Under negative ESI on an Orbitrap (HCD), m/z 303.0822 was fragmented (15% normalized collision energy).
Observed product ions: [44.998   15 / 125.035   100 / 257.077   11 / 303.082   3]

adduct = [M+HCOO]-
formula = C10H14N2O6
neutral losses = CH2O2 (formic acid from the adduct) to 257.077
class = Nucleosides, nucleotides, and analogues / Pyrimidine nucleosides
smiles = Cn1c(=O)ccn(C2OC(CO)C(O)C2O)c1=O
name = 3-Methyluridine
